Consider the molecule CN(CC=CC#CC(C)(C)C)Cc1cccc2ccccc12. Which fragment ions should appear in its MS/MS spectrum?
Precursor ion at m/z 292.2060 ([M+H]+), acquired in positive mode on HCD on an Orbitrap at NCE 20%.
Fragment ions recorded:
# INTENSE [> 30 %]
141.069
# MODERATE [5–30 %]
93.069 / 292.206
# FAINT [≤ 5 %]
44.049 / 150.127 / 170.096 / 205.101
